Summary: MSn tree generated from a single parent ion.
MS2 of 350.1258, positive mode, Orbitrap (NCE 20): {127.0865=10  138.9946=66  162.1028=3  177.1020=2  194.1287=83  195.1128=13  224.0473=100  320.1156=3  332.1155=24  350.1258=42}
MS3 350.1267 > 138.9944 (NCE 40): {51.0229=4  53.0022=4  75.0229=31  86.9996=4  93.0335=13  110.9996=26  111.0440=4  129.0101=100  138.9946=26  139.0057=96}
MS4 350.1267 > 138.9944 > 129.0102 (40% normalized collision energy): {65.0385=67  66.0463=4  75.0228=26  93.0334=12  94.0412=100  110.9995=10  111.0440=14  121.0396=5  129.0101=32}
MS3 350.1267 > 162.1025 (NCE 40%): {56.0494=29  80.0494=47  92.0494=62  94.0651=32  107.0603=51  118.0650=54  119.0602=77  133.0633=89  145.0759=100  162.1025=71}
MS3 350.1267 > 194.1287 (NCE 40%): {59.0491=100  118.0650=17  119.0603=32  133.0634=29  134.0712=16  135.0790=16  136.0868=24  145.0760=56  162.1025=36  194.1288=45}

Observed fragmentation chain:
C17H21ClN3O3+ -(C10H17N3O2)-> C7H4ClO+
C17H21ClN3O3+ -(C8H9ClO3)-> C9H12N3+
C17H21ClN3O3+ -(C7H5ClO2)-> C10H16N3O+
1. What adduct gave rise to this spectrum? [M+H]+
2. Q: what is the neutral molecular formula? C17H20ClN3O3
3. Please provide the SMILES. C(COC)n1cc(C2OCCC2NC(=O)c2ccc(Cl)cc2)cn1
